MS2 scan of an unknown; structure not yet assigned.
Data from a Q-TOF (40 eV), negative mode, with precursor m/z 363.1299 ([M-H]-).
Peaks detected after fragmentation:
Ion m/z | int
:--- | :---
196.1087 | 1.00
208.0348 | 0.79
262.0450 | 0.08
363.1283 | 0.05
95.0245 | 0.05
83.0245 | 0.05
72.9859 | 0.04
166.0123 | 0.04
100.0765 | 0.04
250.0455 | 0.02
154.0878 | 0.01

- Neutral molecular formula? C17H21FN4O2S
- Proper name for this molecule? N-[2-({5-[(3-fluorophenyl)methyl]-1,3,4-thiadiazol-2-yl}carbamoyl)ethyl]-2,2-dimethylpropanamide
- Annotated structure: CC(C)(C)C(=O)NCCC(=O)Nc1nnc(Cc2cccc(F)c2)s1
